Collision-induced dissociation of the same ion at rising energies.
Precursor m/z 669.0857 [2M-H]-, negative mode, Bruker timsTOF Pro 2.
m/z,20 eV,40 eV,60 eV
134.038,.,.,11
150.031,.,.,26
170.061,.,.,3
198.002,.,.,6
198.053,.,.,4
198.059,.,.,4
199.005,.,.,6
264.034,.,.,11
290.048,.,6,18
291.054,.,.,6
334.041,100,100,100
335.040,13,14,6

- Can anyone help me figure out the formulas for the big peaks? 290.048 C14H12NO4S-; 264.034 C12H10NO4S-; 134.038 C8H6O2-
- what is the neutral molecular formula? C15H13NO6S
- Structure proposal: O=C(O)c1cccc(NS(=O)(=O)c2cccc3c2OCCO3)c1
- Assigned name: 3-(2,3-dihydro-1,4-benzodioxine-5-sulfonamido)benzoic acid
